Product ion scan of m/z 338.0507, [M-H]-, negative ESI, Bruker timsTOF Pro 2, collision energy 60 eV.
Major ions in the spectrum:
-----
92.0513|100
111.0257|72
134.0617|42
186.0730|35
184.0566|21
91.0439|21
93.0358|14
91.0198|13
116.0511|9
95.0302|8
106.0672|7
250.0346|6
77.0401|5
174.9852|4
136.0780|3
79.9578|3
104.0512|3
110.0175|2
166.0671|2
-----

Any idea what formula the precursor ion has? C15H13FNO5S-. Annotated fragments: 250.0346 C12H9FNO2S-; 116.0511 C8H6N-; 111.0257 C6H4FO-; 95.0302 C6H4F-; 77.0401 C6H5-. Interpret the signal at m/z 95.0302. C6H4F-. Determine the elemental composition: C15H14FNO5S. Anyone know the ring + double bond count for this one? 9. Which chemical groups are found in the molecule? carboxylic acid, alcohol, aniline nitrogen, sulfonamide, benzene ring, aryl fluoride. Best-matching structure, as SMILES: O=C(O)c1cc(F)cc(S(=O)(=O)N(CCO)c2ccccc2)c1.
